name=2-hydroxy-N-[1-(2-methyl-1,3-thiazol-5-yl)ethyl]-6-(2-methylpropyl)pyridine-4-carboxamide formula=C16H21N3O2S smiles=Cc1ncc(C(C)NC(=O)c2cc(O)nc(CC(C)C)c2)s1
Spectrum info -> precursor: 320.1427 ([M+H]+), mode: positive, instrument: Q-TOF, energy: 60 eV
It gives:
85.011:218 91.055:94 94.029:96 100.022:267 105.070:117 106.053:241 108.045:181 117.058:99 126.038:155 134.048:415 152.059:999 195.113:90
Ion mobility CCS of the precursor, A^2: 189.9
